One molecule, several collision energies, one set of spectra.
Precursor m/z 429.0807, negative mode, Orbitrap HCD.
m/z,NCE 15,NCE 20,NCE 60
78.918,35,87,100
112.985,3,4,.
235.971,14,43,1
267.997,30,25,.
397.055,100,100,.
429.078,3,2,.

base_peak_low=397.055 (C20H18BrN2O2-); base_peak_high=78.918 (Br-)
{"adduct": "[M-H]-", "fragments": "397.055 C20H18BrN2O2-, 267.997 C11H11BrNO2-, 235.971 C10H7BrNO-, 78.918 Br-", "formula": "C21H23BrN2O3", "smiles": "COC(=O)N1CCc2ccc(Br)cc2C1C(=O)Nc1c(C)cc(C)cc1C"}
